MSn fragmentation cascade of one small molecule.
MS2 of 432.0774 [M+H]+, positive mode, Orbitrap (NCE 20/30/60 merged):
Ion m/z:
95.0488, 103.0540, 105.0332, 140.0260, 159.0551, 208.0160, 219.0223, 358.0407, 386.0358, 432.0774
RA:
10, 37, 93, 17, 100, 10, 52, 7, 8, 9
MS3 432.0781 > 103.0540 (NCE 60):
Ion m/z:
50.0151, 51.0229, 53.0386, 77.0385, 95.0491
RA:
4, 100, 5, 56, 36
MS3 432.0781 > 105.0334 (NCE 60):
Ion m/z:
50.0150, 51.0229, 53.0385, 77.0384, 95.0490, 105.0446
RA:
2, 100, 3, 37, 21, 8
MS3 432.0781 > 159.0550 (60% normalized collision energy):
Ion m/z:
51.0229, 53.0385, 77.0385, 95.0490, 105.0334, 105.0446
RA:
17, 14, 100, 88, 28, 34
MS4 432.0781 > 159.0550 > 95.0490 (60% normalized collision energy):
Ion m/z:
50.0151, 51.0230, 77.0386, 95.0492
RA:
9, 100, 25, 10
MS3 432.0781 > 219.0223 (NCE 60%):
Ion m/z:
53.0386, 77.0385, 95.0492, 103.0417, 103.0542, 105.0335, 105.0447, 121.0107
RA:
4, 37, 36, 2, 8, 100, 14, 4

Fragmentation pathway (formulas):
C20H19ClN3O4S+ -(C10H12ClNO2)-> C10H7N2O2S+
{"formula": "C20H18ClN3O4S", "smiles": "CCOC(=O)CN(C(=O)CSc1nnc(-c2ccccc2)o1)c1ccc(Cl)cc1"}
